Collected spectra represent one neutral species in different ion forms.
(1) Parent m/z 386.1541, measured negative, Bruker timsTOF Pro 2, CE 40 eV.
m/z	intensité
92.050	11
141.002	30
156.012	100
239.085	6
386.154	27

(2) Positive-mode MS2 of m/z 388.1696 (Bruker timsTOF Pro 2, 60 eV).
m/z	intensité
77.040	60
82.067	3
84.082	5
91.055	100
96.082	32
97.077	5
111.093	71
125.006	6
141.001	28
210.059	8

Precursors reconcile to 387.1614 from 386.1541 as [M-H]-; 387.1623 from 388.1696 as [M+H]+.
What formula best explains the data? C20H25N3O3S. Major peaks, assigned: from the [M-H]- precursor, 239.085 C11H15N2O2S-, 156.012 C6H6NO2S-, 141.002 C6H5O2S-, 92.050 C6H6N-. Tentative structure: O=C(CN1CCC(NS(=O)(=O)c2ccccc2)CC1)NCc1ccccc1.
